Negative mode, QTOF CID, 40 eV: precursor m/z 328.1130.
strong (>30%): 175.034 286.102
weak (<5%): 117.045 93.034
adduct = [M-H]-
formula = C17H19N3O2S
smiles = CC(=O)N1CCC(C(=O)Nc2cccc(-c3nccs3)c2)CC1
name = 1-acetyl-N-[3-(1,3-thiazol-2-yl)phenyl]piperidine-4-carboxamide
